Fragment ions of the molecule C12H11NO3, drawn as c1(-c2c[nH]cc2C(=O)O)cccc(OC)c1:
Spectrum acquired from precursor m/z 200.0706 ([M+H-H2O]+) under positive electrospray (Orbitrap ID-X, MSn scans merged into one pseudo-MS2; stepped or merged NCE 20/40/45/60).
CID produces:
102.046:31 / 115.054:27 / 128.049:12 C9H6N+ / 129.057:39 C9H7N+ / 145.065:27 / 157.052:57 C10H7NO+ / 185.047:21 C11H7NO2+ / 200.070:100 C12H10NO2+
